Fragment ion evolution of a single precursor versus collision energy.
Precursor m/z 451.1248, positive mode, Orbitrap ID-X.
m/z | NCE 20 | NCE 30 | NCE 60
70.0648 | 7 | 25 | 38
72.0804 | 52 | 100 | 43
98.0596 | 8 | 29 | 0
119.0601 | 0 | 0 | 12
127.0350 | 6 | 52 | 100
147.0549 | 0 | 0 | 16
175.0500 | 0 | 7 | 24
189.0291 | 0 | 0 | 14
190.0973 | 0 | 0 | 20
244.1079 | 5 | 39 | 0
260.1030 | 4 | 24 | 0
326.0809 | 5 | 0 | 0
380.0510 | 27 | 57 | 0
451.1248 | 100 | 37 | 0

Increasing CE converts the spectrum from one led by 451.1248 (C20H21F2N4O4S+) to one led by 127.0350 (C7H5F2+).
Precursor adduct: [M+H]+. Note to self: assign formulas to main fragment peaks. 380.0510 C16H12F2N3O4S+, 244.1079 C13H14N3O2+, 190.0973 C10H12N3O+, 175.0500 C9H7N2O2+, 147.0549 C8H7N2O+, 127.0350 C7H5F2+, 119.0601 C7H7N2+, 98.0596 C5H8NO+. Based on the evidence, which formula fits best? C20H20F2N4O4S. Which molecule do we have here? N-[(2,5-DIFLUOROPHENYL)METHYL]-2-METHYL-5-[4-(PYRROLIDINE-1-CARBONYL)-1H-PYRAZOL-5-YL]FURAN-3-SULFONAMIDE. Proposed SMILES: Fc1ccc(F)c(CNS(=O)(=O)c2cc(-c3[nH]ncc3C(=O)N3CCCC3)oc2C)c1.
